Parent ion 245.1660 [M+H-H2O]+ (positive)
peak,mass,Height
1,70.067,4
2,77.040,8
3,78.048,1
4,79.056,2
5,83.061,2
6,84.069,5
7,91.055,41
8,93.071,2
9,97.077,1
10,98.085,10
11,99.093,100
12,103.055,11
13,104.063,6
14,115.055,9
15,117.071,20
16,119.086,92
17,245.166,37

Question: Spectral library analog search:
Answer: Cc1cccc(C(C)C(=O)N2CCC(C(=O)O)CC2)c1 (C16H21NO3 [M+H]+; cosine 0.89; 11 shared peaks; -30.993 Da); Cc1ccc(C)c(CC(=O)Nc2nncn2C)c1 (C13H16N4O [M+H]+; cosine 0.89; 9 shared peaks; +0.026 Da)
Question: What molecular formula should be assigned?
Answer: C15H22N2O2
Question: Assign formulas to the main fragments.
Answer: 119.086 C9H11+, 117.071 C9H9+, 103.055 C8H7+, 99.093 C5H11N2+, 91.055 C7H7+
Question: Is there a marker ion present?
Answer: 77.040 = phenyl, 70.067 = pyrrolinium (proline/pyrrolidine immonium)
Question: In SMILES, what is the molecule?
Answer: Cc1cccc(OCCC(=O)N2CCC(N)C2)c1C
Question: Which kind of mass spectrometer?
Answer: Bruker timsTOF Pro 2
Question: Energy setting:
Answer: stepped 20/40/60 eV
Question: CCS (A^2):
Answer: 178.8
